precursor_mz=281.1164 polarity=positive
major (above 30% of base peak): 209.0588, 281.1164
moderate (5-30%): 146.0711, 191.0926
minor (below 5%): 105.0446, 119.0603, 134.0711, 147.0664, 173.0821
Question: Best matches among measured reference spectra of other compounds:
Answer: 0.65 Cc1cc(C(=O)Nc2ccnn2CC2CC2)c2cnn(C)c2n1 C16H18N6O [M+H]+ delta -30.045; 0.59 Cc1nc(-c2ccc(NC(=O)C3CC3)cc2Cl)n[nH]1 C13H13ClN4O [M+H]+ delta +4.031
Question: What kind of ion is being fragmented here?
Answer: [M+H]+
Question: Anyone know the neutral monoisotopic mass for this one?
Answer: 280.1091
Question: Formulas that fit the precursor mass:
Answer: C13H17ClN4O (+0.1 ppm), C13H16F4O2 (+1.7 ppm), C18H16O3 (-2.9 ppm), C11H21FN2OS2 (+4.2 ppm), C8H17ClF4N4 (+4.8 ppm); 16 CHNOPSFCl formulas within 5 ppm
Question: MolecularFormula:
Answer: C13H17ClN4O
Question: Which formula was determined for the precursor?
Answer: C13H18ClN4O+
Question: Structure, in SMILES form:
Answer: Cc1nn(C)c2nc(N3CCC(O)CC3)cc(Cl)c12
Question: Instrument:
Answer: Orbitrap ID-X, MSn scans merged into one pseudo-MS2
Question: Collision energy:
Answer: stepped or merged NCE 20/40/60
